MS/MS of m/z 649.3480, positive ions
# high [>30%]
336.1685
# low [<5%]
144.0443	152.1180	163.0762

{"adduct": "[2M+Na]+", "formula": "C18H23N3O2", "precursor_ion": "C36H46N6NaO4+", "fragments": "336.1685 C18H23N3NaO2+", "rdbe": "9", "groups": "amide, benzene ring, indole", "smiles": "c1c[nH]c2cc(C(=O)NC3(C(=O)NCC)CCCCC3)ccc12", "instrument": "Bruker timsTOF Pro 2", "collision_energy": "60 eV", "ccs": "261.7"}
